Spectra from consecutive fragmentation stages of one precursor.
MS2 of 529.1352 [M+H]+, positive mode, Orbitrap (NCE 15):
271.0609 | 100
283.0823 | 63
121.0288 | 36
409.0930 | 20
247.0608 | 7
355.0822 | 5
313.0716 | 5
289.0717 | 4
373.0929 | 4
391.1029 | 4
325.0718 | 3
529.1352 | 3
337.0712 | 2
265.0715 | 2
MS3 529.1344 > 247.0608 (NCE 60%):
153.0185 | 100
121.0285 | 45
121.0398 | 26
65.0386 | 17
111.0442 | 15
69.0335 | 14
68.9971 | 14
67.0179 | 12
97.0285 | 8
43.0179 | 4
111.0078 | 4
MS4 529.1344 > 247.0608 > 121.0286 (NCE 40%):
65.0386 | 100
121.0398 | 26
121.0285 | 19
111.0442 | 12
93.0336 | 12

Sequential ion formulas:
C26H25O12+ -(C13H14O7)-> C13H11O5+ -(C6H6O3)-> C7H5O2+
1. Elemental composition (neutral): C26H24O12
2. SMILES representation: O=C(OC1C(c2c(O)cc(O)c(C(=O)c3ccc(O)cc3)c2O)OC(CO)C(O)C1O)c1ccc(O)cc1
